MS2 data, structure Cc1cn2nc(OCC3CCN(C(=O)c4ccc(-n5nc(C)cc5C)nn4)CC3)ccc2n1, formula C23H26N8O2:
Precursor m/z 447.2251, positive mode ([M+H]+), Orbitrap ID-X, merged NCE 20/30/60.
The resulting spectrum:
m/e          rel. int.    ion
298.1663     100.0        C16H20N5O+
447.2247     51.4         C23H27N8O2+
219.0878     48.6
150.0661     30.2         C7H8N3O+
173.0710     21.0         C10H9N2O+
306.1463     13.3
185.0821     13.0         C10H9N4+
98.0962      12.5         C6H12N+
